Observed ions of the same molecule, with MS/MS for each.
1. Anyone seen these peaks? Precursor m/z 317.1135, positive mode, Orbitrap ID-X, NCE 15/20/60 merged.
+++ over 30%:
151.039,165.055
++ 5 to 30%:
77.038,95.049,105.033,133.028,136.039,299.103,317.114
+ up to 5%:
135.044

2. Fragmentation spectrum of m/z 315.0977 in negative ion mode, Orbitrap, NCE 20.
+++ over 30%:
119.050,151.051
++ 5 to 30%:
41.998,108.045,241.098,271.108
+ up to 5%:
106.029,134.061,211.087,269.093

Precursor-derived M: 316.1062 from 317.1135 as [M+H]+, 316.1050 from 315.0977 as [M-H]-.
- Formula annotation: C16H16N2O5
- Top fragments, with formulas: from the [M+H]+ precursor, 299.103 C16H15N2O4+, 165.055 C9H9O3+, 151.039 C8H7O3+, 136.039 C7H6NO2+, 105.033 C7H5O+
- What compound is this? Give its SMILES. O=C(O)c1cc(CNC(=O)c2ccc(OC)nc2)ccc1OC
